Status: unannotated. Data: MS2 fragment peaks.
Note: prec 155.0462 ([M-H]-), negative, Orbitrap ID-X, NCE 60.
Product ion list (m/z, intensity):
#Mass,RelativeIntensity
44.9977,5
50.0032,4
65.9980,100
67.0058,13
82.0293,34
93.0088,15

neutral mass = 156.0535
precursor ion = C6H7N2O3-
fragments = 93.0088 C4HN2O-, 82.0293 C4H4NO-, 50.0032 C3N-, 44.9977 CHO2-
formula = C6H8N2O3
rdbe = 4
groups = carboxylic acid, alcohol, pyrazole
smiles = Cn1cc(C(O)C(=O)O)cn1
